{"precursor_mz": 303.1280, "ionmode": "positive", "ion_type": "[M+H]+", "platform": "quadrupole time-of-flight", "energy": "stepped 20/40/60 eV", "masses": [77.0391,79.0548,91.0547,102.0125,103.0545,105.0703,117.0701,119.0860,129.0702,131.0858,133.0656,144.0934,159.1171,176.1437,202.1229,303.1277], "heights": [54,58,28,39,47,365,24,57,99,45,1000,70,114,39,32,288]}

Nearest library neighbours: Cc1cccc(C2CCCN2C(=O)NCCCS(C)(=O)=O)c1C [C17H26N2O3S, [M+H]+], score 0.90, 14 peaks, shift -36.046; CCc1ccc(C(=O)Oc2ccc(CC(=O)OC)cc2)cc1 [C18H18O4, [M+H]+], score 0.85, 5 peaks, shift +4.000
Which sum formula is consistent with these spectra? C15H18N4OS
Precursor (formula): C15H19N4OS+
Are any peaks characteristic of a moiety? 91.0547 = benzyl/tropylium; 77.0391 = phenyl
Present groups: urea; benzene ring; pyrrolidine
Structure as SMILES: c1(C2CCCN2C(=O)Nc2cnns2)cc(C)ccc1C
